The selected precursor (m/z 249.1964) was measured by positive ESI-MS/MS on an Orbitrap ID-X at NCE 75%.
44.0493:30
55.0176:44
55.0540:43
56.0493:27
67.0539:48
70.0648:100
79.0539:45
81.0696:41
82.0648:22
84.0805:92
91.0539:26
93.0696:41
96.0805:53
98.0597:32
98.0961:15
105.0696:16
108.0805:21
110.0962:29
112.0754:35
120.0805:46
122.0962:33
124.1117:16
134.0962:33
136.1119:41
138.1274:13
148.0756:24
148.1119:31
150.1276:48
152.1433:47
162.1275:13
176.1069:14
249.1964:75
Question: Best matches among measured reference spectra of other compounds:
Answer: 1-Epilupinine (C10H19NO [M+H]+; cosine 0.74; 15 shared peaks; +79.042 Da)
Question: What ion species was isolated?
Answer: [M+H]+
Question: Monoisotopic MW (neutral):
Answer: 248.1889
Question: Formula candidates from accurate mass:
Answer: C15H24N2O (+1.0 ppm), C12H25FN2O2 (-3.6 ppm)
Question: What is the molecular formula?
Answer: C15H24N2O
Question: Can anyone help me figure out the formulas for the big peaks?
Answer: 96.0805 C6H10N+; 84.0805 C5H10N+; 70.0648 C4H8N+
Question: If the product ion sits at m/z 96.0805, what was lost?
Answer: C9H15NO
Question: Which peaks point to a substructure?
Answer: 84.0805 = tetrahydropyridinium (piperidine type)
Question: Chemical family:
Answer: Lupin alkaloids / Matrine alkaloids
Question: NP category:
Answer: Alkaloids; Lysine alkaloids
Question: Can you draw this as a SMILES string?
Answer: O=C1CCCC2C3CCCN4CCCC(CN12)C34
Question: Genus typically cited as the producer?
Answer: Sophora
